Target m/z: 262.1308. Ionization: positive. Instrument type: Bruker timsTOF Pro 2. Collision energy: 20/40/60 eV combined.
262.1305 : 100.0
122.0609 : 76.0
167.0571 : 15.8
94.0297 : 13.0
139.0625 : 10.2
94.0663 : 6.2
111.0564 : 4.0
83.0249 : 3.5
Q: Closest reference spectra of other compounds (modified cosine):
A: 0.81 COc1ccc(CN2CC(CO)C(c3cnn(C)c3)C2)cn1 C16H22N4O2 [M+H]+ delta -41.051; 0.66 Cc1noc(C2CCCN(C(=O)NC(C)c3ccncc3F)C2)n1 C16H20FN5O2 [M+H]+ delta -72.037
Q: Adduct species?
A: [M+H]+
Q: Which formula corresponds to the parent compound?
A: C12H15N5O2
Q: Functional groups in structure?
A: amide
Q: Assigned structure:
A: CCn1cccc1C(=O)N1CCn2c(n[nH]c2=O)C1
